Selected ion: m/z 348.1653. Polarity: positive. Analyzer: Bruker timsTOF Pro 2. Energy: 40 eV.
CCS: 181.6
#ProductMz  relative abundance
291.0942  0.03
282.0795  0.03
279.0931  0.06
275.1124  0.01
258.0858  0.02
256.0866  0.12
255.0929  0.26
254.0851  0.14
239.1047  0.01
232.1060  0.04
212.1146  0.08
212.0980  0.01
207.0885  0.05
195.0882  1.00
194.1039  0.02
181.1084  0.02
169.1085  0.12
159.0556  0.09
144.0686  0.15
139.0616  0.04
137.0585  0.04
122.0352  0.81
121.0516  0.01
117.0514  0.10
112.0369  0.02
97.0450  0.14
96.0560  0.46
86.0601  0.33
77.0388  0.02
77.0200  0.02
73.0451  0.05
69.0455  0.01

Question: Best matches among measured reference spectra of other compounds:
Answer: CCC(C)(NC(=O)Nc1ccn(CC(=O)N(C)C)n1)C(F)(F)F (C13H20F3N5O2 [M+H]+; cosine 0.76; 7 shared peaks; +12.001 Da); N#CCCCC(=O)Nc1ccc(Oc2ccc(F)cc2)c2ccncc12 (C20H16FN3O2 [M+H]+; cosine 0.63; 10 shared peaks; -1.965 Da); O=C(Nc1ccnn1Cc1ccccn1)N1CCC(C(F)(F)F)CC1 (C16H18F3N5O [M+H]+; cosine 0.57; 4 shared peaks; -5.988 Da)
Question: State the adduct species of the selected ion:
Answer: [M+H]+
Question: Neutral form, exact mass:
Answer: 347.1569
Question: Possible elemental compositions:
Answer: C9H26FN7O2S2 (+2.0 ppm), C10H26ClN5O6 (+2.5 ppm), C14H20F3N5O2 (+3.2 ppm), C17H27F2NS2 (+7.9 ppm); 48 CHNOPSFCl formulas within 10 ppm
Question: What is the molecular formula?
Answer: C14H20F3N5O2
Question: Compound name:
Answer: 2-(3-{[(2-cyclopropyl-1,1,1-trifluoropropan-2-yl)carbamoyl]amino}-1H-pyrazol-1-yl)-N,N-dimethylacetamide
Question: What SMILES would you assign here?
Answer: CN(C)C(=O)Cn1ccc(NC(=O)NC(C)(C2CC2)C(F)(F)F)n1
